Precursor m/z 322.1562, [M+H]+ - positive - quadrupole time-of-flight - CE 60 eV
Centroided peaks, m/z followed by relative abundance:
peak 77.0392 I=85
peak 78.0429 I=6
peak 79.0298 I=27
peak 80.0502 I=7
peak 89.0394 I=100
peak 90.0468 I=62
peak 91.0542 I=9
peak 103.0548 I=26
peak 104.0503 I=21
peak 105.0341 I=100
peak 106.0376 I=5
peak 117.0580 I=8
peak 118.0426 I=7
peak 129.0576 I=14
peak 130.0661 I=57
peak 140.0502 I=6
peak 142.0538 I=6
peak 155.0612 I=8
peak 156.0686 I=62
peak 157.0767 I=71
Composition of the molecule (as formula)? C19H19N3O2
SMILES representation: CCOc1ccccc1NC(=O)c1ccc(Cn2cccn2)cc1
